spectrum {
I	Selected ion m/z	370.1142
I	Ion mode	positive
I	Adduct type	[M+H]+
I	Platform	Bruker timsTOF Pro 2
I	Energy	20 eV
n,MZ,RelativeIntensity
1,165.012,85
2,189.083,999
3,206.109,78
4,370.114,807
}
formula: C18H16FN5OS
fragments: 206.109 C11H13FN3+, 189.083 C11H10FN2+, 165.012 C7H5N2OS+
groups: amide, benzene ring, imidazole, thiazole, aryl fluoride
smiles: Cn1ccnc1C(NC(=O)Cc1cn2ccsc2n1)c1ccccc1F
